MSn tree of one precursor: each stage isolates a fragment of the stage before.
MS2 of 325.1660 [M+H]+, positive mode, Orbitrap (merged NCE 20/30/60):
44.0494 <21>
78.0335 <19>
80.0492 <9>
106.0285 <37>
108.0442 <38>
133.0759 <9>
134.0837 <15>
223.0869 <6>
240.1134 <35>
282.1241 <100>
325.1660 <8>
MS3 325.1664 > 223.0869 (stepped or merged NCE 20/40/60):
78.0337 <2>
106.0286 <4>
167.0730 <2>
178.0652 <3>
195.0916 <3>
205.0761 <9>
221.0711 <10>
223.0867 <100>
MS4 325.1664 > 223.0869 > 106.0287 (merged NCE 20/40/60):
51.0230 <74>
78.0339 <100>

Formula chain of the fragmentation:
C18H21N4O2+ -(C4H10N2O)-> C14H11N2O+ -(C8H7N)-> C6H4NO+
Based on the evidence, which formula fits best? C18H20N4O2. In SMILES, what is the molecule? CC(N)CC(=O)Nc1ccc2c(c1)CCN2C(=O)c1cccnc1.
